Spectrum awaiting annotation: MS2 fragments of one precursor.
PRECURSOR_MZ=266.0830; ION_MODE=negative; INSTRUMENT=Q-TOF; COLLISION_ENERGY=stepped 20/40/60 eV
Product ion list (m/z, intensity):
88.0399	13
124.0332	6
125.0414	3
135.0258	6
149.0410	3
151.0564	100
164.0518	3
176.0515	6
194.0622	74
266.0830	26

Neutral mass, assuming [M-H]-: 266.0830 + 1.0073 = 267.0903 Da.
A 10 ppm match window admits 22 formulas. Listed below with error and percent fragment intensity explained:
C13H14FNO4 -1.5 ppm, 100%
C16H13NO3 +2.7 ppm, 100%
C10H14N5O2P +6.6 ppm, 100%
C13H14FNO4 or C16H13NO3? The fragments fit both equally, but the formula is C13H14FNO4 (-1.5 ppm, RDBE 7).
Fragment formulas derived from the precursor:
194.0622 C10H9FNO2-, loss of C3H4O2
176.0515 C10H7FNO-, loss of C3H6O3
151.0564 C9H8FO-, loss of C4H5NO3
149.0410 C9H6FO-, loss of C4H7NO3
135.0258 C8H4FO-, loss of C5H9NO3
124.0332 C7H5FO-, loss of C6H8NO3
88.0399 C3H6NO2-, loss of C10H7FO2
Correct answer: O=C(O)CCNC(=O)C1COc2ccc(F)cc2C1 with formula C13H14FNO4
